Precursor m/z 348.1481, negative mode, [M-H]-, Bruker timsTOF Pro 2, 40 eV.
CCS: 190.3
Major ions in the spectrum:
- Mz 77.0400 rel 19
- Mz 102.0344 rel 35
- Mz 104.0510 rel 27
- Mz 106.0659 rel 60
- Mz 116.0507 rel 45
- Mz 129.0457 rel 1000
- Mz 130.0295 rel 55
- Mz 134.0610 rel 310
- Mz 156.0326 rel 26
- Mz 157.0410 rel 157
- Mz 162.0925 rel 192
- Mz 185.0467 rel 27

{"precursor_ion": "C19H18N5O2-", "fragments": "162.0925 C10H12NO-; 134.0610 C8H8NO-; 130.0295 C8H4NO-; 116.0507 C8H6N-; 106.0659 C7H8N-", "formula": "C19H19N5O2", "rdbe": "13", "groups": "amide; benzene ring", "smiles": "O=C(Cc1ccc(-n2cnnn2)cc1)N(c1ccccc1)C1CCOC1"}
